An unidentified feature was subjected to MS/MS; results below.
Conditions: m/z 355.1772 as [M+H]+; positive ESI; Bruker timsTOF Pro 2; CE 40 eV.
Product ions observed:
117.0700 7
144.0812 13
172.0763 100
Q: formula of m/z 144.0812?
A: C10H10N+
Q: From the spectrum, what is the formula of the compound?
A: C19H22N4O3
Q: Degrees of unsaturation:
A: 11
Q: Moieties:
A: amide, methoxy, benzene ring, indole, pyrrolidine
Q: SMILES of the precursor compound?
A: COC1CC(c2nnc(C)o2)N(C(=O)c2cc3c(C)c(C)ccc3[nH]2)C1
